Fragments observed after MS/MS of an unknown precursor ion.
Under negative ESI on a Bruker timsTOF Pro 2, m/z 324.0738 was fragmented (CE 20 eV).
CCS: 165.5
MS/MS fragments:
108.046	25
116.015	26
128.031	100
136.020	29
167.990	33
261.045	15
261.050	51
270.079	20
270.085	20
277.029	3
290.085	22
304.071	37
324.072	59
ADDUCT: [M-H]-
FORMULA: C13H13F2N5OS
GROUPS: amide; thioether; benzene ring; aryl fluoride
SMILES: O=C(CSCc1nnnn1C1CC1)Nc1ccc(F)cc1F
